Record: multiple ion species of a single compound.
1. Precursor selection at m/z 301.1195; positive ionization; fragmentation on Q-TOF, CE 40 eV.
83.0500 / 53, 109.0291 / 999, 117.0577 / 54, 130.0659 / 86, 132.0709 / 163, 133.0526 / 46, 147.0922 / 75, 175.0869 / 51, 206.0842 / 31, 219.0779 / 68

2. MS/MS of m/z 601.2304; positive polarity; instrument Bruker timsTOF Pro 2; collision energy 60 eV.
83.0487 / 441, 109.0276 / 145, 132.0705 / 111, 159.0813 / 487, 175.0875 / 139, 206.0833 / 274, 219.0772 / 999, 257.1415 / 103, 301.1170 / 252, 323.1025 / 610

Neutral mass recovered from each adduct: 300.1122 from 301.1195 as [M+H]+; 300.1116 from 601.2304 as [2M+H]+.
MolecularFormula: C16H16N2O4. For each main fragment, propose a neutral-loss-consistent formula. from the [2M+H]+ precursor, 132.0705 C8H8N2+; 83.0487 C5H7O+. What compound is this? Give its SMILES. Cc1ccoc1C(=O)Nc1cccc(N2CCOC2=O)c1C.
